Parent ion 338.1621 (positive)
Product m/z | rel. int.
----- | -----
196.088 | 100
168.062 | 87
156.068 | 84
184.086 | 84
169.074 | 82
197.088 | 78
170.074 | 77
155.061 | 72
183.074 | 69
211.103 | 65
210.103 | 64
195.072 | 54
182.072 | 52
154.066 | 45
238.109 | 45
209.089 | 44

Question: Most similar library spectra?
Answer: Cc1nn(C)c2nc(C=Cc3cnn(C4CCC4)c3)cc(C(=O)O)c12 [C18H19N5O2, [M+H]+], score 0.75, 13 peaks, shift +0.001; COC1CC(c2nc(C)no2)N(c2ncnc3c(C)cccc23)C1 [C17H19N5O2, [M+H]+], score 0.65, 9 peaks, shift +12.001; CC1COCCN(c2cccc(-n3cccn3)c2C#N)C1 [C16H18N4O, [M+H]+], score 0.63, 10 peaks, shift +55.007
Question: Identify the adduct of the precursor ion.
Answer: [M+H]+
Question: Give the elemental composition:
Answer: C18H19N5O2
Question: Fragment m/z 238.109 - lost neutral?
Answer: C5H8O2
Question: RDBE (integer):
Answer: 12
Question: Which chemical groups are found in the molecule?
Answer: carboxylic acid, pyridine, pyrazole
Question: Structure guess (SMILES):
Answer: Cc1nn(C)c2nc(C=Cc3ccnn3CC3CC3)cc(C(=O)O)c12
Question: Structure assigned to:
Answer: 6-{2-[1-(cyclopropylmethyl)-1H-pyrazol-5-yl]ethenyl}-1,3-dimethyl-1H-pyrazolo[3,4-b]pyridine-4-carboxylic acid
Question: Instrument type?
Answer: Bruker timsTOF Pro 2
Question: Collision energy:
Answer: 60 eV
Question: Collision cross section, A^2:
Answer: 190.6
